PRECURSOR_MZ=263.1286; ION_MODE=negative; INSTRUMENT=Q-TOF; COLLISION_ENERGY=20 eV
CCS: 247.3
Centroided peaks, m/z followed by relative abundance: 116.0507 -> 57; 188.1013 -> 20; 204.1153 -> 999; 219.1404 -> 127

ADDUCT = [M-H]-
CANDIDATE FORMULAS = C15H20O4 (-1.1 ppm), C16H21FS (+4.1 ppm), C13H25FS2 (-8.7 ppm); 13 CHNOPSFCl formulas within 10 ppm
FORMULA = C15H20O4
FRAGMENTS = 219.1404 C14H19O2-, 204.1153 C13H16O2-
SMILES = COc1ccc(C2(C(=O)O)CCCCC2)cc1OC
